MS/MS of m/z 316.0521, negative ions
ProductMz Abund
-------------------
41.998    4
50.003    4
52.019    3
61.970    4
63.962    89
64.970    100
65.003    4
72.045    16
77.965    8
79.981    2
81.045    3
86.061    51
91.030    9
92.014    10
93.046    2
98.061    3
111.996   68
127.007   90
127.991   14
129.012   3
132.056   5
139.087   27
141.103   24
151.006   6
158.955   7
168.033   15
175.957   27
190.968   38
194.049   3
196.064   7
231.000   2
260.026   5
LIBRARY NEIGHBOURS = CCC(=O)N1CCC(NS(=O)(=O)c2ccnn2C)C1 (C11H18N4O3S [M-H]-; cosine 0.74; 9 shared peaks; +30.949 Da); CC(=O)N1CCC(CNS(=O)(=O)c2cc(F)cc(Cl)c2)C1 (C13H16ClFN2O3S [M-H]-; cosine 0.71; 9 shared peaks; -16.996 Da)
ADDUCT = [M-H]-
CANDIDATE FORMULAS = C11H18Cl2FNO4 (-1.0 ppm), C12H16ClN3O3S (-2.3 ppm), C9H10F2N7O2P (-2.5 ppm), C11H8FN9S (-4.3 ppm); 33 CHNOPSFCl formulas within 5 ppm
FORMULA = C12H16ClN3O3S
FRAGMENTS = 190.968 C5H4ClN2O2S-, 175.957 C5H3ClNO2S-, 141.103 C7H13N2O-, 139.087 C7H11N2O-, 111.996 C5H3ClN-, 86.061 C4H8NO-, 64.970 HO2S-, 63.962 O2S-
SMILES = CCC(=O)N1CCC(NS(=O)(=O)c2cncc(Cl)c2)C1
NAME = 5-chloro-N-(1-propanoylpyrrolidin-3-yl)pyridine-3-sulfonamide
INSTRUMENT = Orbitrap ID-X
COLLISION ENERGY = NCE 60%
